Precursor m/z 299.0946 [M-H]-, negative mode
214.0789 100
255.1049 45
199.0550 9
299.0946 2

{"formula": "C15H13FN4O2", "fragments": "255.1049 C14H12FN4-", "neutral_losses": "CO2 (carbon dioxide) to 255.1049", "smiles": "Cc1nn(C)cc1-c1nn(-c2ccc(F)cc2)cc1C(=O)O", "instrument": "Bruker timsTOF Pro 2", "collision_energy": "20 eV", "ccs": "191.9"}
